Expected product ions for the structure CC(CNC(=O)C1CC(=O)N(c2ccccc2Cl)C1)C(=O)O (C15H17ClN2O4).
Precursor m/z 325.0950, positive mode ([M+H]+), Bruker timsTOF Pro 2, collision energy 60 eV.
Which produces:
strong (>30%): 140.0268
medium (5-30%): 77.0394 104.0500 105.0575 111.0005 130.0657 138.0112
weak (<5%): 112.0070
CCS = 172.6
